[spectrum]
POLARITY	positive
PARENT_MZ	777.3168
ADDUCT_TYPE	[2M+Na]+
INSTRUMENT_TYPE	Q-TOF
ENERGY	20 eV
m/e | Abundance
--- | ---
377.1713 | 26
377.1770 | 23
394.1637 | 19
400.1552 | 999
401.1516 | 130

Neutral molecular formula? C21H20FN5O
